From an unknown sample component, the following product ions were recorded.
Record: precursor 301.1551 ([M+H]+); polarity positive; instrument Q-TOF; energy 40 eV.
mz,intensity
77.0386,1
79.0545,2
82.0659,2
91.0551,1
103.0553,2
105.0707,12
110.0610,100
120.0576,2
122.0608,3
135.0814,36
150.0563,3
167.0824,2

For [M+H]+ the neutral molecule weighs 301.1551 - 1.0073 = 300.1478.
Candidates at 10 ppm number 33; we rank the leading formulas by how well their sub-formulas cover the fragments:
C10H17FN8O2 +6.6 ppm, 100%
C17H20N2O3 +1.4 ppm, 99%
C14H21FN2O4 -2.4 ppm, 99%
C12H21ClN6O +4.3 ppm, 99%
Candidate C17H20N2O3 preferred (+1.4 ppm, RDBE 9); candidates such as C10H17FN8O2 achieve the same coverage only with more heteroatom kinds.
Identify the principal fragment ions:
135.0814 C9H11O+, loss of C8H10N2O2
110.0610 C6H8NO+, loss of C11H13NO2
105.0707 C8H9+, loss of C9H12N2O3
Annotated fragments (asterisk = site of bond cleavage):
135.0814 *C(C)c1ccccc1OC
110.0610 *Oc1ccc(C)nc1
105.0707 *c1ccccc1C(*)C
The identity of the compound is COc1ccccc1C(C)NC(=O)COc1ccc(C)nc1, formula C17H20N2O3.
